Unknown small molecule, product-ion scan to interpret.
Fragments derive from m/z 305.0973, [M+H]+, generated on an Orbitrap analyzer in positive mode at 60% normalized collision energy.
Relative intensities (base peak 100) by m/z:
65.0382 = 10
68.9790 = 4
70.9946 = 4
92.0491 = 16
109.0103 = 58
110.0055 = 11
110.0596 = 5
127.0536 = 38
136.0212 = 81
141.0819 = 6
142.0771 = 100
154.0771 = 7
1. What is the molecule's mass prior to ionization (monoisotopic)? 304.0906
2. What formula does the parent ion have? C13H14FN6S+
3. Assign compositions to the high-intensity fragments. 154.0771 C7H9FN3+; 142.0771 C6H9FN3+; 92.0491 C6H6N+
4. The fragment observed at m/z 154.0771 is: C7H9FN3+
5. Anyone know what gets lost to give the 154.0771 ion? C6H5N3S
6. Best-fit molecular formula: C13H13FN6S
7. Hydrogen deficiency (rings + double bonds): 10
8. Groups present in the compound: thiophene, pyrimidine, aryl fluoride
9. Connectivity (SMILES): c1(CC)ncnc(NCc2cn(-c3cccs3)nn2)c1F
